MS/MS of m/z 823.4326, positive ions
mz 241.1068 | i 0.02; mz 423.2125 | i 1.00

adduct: [2M+Na]+
formula: C20H28N6O3
fragments: 423.2125 C20H28N6NaO3+
instrument: Bruker timsTOF Pro 2
collision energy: stepped 20/40/60 eV
ccs: 272.9
